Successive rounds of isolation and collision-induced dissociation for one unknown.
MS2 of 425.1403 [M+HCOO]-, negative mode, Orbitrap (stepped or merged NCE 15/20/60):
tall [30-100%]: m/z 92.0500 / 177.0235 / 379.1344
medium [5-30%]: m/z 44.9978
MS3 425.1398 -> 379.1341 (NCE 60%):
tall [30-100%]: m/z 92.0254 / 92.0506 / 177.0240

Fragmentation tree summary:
C20H21N6O3S- -(CH2O2)-> C19H19N6OS-
Formula: C19H20N6OS
Best-matching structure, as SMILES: c1cccc(NC(=O)CN2CCN(c3ccnc(-c4nccs4)n3)CC2)c1
